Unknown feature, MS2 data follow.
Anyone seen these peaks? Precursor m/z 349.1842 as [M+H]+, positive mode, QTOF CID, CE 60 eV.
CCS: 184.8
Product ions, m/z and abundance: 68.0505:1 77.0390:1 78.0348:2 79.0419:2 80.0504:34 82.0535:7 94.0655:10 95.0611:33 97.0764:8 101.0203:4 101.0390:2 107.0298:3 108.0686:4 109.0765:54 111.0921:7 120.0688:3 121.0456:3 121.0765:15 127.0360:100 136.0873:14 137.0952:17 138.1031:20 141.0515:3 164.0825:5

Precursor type [M+H]+; M(neutral) = 349.1842 - 1.0073 = 348.1769 Da.
Formula: C18H22F2N4O, +2.2 ppm, RDBE 9 (one of 44 candidates at 10 ppm).
With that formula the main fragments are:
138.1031 C7H12N3+, loss of C11H11F2NO
136.0873 C7H10N3+, loss of C11H13F2NO
127.0360 C7H5F2+, loss of C11H18N4O
121.0765 C7H9N2+, loss of C11H14F2N2O
111.0921 C6H11N2+, loss of C12H12F2N2O
109.0765 C6H9N2+, loss of C12H14F2N2O
97.0764 C5H9N2+, loss of C13H14F2N2O
Identified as 1-[1-(2,4-difluorophenyl)-2-methylpropyl]-3-[(2,6-dimethylpyrimidin-4-yl)methyl]urea (C18H22F2N4O); SMILES: Cc1cc(CNC(=O)NC(c2ccc(F)cc2F)C(C)C)nc(C)n1
